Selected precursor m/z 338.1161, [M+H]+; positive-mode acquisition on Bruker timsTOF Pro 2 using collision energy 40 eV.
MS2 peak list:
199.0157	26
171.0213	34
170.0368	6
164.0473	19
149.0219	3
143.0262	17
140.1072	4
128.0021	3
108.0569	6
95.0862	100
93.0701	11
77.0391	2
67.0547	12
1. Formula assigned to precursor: C17H21ClNO4+
2. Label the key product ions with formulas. 199.0157 C9H8ClO3+; 171.0213 C8H8ClO2+; 95.0862 C7H11+
3. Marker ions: 77.0391 = phenyl
4. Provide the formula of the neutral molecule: C17H20ClNO4
5. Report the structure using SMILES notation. COc1ccc(C(NC(=O)C2CCC=CCC2)C(=O)O)cc1Cl
6. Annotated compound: 2-(3-chloro-4-methoxyphenyl)-2-[(cyclohept-4-en-1-yl)formamido]acetic acid
